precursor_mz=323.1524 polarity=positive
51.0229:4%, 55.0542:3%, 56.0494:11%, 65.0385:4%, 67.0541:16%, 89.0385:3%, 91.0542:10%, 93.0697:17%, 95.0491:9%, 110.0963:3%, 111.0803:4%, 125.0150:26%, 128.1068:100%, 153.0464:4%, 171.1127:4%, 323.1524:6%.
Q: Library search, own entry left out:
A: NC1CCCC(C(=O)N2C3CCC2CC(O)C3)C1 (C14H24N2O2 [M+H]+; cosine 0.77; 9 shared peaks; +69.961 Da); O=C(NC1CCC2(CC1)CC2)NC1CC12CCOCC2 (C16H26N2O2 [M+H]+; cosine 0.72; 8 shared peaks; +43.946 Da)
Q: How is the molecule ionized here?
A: [M+H]+
Q: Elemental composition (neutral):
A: C17H23ClN2O2
Q: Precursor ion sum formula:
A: C17H24ClN2O2+
Q: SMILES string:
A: CCC(NC(=O)N1C2CCC1C(CO)C2)c1ccc(Cl)cc1
Q: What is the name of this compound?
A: N-[1-(4-chlorophenyl)propyl]-2-(hydroxymethyl)-7-azabicyclo[2.2.1]heptane-7-carboxamide
Q: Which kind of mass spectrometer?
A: Orbitrap ID-X, MSn scans merged into one pseudo-MS2
Q: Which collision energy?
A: stepped or merged NCE 20/30/40/60
